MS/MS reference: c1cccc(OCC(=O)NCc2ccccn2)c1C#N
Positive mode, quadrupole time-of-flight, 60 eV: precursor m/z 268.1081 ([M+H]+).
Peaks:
abundant (> 30 %) | 107.061 92.050 102.034 80.049 77.039 131.061
less abundant (5–30 %) | 65.039 104.049
